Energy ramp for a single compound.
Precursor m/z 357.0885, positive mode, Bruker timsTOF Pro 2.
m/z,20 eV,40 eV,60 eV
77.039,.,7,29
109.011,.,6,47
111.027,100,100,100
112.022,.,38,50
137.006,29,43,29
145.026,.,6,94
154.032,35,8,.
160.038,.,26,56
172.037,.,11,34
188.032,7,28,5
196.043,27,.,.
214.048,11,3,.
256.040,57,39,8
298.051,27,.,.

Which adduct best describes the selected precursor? [M+H]+. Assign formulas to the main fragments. 298.051 C14H11F3NOS+, 214.048 C10H7F3NO+, 196.043 C9H10NO2S+, 188.032 C8H5F3NO+, 172.037 C8H5F3N+, 160.038 C7H5F3N+, 154.032 C7H8NOS+, 145.026 C7H4F3+. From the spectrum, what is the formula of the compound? C16H15F3N2O2S. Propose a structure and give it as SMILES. CC(=O)NC(CC(=O)Nc1cccc(C(F)(F)F)c1)c1cccs1.
